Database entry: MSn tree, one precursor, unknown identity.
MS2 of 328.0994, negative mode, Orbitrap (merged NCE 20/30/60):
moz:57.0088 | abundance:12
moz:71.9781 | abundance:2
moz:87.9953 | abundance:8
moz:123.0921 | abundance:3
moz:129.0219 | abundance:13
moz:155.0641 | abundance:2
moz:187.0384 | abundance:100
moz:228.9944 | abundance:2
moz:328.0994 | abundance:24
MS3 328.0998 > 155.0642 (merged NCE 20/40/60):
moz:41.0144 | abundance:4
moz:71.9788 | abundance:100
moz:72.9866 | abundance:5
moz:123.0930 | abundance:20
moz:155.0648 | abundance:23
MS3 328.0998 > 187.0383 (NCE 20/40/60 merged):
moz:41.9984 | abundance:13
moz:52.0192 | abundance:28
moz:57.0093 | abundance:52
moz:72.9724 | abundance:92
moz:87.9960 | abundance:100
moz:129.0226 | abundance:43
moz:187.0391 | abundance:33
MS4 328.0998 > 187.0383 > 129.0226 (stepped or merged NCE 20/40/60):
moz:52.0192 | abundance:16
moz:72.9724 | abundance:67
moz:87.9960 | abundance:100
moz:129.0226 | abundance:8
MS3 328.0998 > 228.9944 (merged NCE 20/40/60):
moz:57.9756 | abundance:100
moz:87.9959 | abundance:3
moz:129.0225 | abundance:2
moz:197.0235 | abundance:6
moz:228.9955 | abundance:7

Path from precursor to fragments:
C13H19ClN5OS- -(C6H8ClN3O)-> C7H11N2S-
C13H19ClN5OS- -(C7H11NS)-> C6H8ClN4O- -(CH2N2O)-> C5H6ClN2-
C13H19ClN5OS- -(C6H13N)-> C7H6ClN4OS-
adduct: [M-H]-
formula: C13H20ClN5OS
smiles: Cc1nn(C)c(C(=O)NNC(=S)NC2CCCCC2)c1Cl
